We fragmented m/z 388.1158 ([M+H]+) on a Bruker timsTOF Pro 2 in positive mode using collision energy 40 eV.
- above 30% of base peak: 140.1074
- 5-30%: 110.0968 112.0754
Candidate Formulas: C16H22FN3O3S2 (-0.4 ppm), C12H18F4N5O3P (+0.5 ppm), C16H17ClF3N5O (+3.0 ppm), C10H22Cl2F3N5O3 (+8.6 ppm); 135 CHNOPSFCl formulas within 10 ppm
Formula: C16H17ClF3N5O
Precursor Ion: C16H18ClF3N5O+
Smiles: FC(F)(F)c1cc(Cl)ccc1-n1nnnc1CN1CCOC2(CCC2)C1
